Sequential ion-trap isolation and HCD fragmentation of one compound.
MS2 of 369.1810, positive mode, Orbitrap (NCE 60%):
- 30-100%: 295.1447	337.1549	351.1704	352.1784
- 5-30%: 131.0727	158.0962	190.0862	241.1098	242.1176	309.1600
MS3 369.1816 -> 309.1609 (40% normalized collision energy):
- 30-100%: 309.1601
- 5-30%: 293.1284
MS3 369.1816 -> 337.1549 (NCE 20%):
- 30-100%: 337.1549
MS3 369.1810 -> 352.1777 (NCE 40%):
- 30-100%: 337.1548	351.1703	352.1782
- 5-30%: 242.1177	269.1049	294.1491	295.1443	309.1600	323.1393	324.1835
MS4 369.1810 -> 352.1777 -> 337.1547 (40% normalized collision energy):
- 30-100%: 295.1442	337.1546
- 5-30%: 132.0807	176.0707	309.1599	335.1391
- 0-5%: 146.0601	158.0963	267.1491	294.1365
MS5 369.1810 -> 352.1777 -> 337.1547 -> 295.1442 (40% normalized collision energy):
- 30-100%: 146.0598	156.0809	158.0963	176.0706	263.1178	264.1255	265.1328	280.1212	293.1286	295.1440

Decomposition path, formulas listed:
C21H25N2O4+ -(C2H4O2)-> C19H21N2O2+
C21H25N2O4+ -(CH4O)-> C20H21N2O3+
C21H25N2O4+ -(HO)-> C21H24N2O3+ -(CH3)-> C20H21N2O3+ -(C2H2O)-> C18H19N2O2+
- Ionized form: [M+H]+
- Elemental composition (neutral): C21H24N2O4
- Superclass/class: Hydroquinolines
- Predicted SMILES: COc1cc2c(cc1OC)N1C(=O)CC34C=CC[N+]5([O-])CCC2C(CC3)C145
